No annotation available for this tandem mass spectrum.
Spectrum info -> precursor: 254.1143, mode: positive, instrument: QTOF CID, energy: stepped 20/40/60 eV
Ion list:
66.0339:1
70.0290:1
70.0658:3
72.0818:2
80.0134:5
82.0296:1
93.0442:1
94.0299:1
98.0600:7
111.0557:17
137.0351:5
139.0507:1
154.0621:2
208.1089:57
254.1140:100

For [M+H]+ the neutral molecule weighs 254.1143 - 1.0073 = 253.1070.
Even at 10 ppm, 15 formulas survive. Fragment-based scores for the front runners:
C11H15N3O4 +3.0 ppm, 88%
C9H17F2N3OS +3.9 ppm, 21%
C9H12FN7O -6.8 ppm, 26%
m/z 154.0621 cannot arise from C9H12FN7O, but from C11H15N3O4 it is readily C6H8N3O2+.
Scoring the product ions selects C11H15N3O4 (mass error +3.0 ppm, RDBE 6).
Interpretation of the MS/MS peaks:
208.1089 C10H14N3O2+, loss of formic acid (or H2O + CO) (CH2O2)
137.0351 C6H5N2O2+, loss of C5H11NO2
111.0557 C5H7N2O+, loss of C6H9NO3
98.0600 C5H8NO+, loss of C6H8N2O3
80.0134 C4H2NO+, loss of C7H14N2O3
Substructure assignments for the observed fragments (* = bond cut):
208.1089 *C(NC(=O)c1ccc(=O)n(C)n1)C(C)C
137.0351 *C(=O)c1ccc(=O)n(C)n1
111.0557 *c1ccc(=O)n(C)n1
What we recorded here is (2R)-3-methyl-2-[(1-methyl-6-oxo-1,6-dihydropyridazin-3-yl)formamido]butanoic acid, with formula C11H15N3O4 and SMILES CC(C)C(NC(=O)c1ccc(=O)n(C)n1)C(=O)O.
